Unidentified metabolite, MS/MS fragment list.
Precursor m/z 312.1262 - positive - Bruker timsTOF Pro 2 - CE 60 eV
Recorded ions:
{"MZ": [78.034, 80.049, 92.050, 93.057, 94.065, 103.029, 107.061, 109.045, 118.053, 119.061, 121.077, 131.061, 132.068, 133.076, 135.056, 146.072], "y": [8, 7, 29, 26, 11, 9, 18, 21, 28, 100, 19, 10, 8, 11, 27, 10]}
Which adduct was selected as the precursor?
[M+H]+
Monoisotopic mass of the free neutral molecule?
311.1182
Best-matching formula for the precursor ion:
C16H15FN5O+
Fragment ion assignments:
135.056 C7H7N2O+; 119.061 C7H7N2+; 109.045 C7H6F+; 107.061 C6H7N2+; 103.029 C6H3N2+; 94.065 C6H8N+; 92.050 C6H6N+; 78.034 C5H4N+
Peak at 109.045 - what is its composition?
C7H6F+
From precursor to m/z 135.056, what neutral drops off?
C9H8FN3
What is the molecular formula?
C16H14FN5O
What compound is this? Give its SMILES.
Cc1ncccc1NC(=O)c1cn(Cc2cccc(F)c2)nn1
Record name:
1-[(3-fluorophenyl)methyl]-N-(2-methylpyridin-3-yl)-1H-1,2,3-triazole-4-carboxamide
